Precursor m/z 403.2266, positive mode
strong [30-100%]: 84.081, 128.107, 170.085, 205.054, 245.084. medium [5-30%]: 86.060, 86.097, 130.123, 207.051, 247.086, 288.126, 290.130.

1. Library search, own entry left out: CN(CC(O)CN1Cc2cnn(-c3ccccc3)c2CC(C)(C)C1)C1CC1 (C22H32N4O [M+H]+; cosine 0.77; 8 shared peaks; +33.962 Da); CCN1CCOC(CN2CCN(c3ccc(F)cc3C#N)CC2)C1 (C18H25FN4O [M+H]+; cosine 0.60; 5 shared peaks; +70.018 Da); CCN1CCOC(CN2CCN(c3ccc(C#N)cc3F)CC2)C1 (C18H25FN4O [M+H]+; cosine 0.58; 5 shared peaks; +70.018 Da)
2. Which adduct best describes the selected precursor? [M+H]+
3. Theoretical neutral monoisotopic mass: 402.2186
4. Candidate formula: C22H31ClN4O
5. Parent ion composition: C22H32ClN4O+
6. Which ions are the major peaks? 245.084 C14H14ClN2+; 128.107 C7H14NO+; 84.081 C5H10N+
7. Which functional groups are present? alcohol, tertiary amine, benzene ring, pyrazole, aryl chloride
8. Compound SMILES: c1nn(-c2ccccc2Cl)c2c1CN(CC(O)CN(C)C1CC1)CC(C)(C)C2
9. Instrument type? Bruker timsTOF Pro 2
10. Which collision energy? 40 eV
11. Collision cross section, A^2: 198.6
